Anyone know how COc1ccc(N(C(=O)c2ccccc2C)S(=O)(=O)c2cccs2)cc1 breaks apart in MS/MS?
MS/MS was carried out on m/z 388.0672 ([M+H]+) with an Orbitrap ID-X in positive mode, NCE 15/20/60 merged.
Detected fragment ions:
m/z (Th)	Height	ion
119.0488	1.00	C8H7O+
241.1097	0.86	C15H15NO2+
91.0538	0.20	C7H7+
240.1020	0.12	C15H14NO2+
388.0672	0.10	C19H18NO4S2+
109.0644	0.09	C7H9O+
224.0831	0.08	C15H12O2+
95.0487	0.05	C6H7O+
181.0644	0.04
204.0477	0.02
